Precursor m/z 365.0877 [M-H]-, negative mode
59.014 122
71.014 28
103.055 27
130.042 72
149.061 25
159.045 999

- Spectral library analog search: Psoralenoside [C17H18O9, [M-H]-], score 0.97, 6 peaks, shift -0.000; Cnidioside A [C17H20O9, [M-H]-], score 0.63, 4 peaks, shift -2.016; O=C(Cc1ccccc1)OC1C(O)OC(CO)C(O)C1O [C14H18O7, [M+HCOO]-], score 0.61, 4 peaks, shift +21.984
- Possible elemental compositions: C17H18O9 (-0.3 ppm), C15H18ClF3N2O3 (-2.3 ppm), C22H14N4S (+2.9 ppm), C16H16F2N4O2S (-3.4 ppm), C15H24Cl2N2O2S (+3.9 ppm); 70 CHNOPSFCl formulas within 5 ppm
- what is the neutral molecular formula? C17H18O9
- Assign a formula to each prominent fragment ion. 159.045 C10H7O2-, 130.042 C9H6O-, 59.014 C2H3O2-
- Key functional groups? carboxylic acid; alcohol; glycoside; benzene ring; furan
- Annotated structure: O=C(O)C=Cc1ccc2occc2c1OC1OC(CO)C(O)C(O)C1O
- Which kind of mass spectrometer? Orbitrap ID-X
- Collision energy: 60% (normalized)
